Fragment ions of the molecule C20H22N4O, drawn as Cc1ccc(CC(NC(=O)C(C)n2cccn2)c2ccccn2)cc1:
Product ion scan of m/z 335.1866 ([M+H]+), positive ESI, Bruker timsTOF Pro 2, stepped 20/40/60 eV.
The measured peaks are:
small, 0-5%: [107.0611 [C6H7N2+] 119.0610 [C7H7N2+] 147.0559 [C8H7N2O+] 167.0745 267.1500 [C17H19N2O+]]
medium, 5-30%: [95.0612 [C5H7N2+] 162.0794 [C9H10N2O+] 180.0815 [C13H10N+] 194.0972 [C14H12N+]]
large, 30-100%: [181.0891 [C13H11N+] 196.1128 [C14H14N+] 335.1878 [C20H23N4O+]]
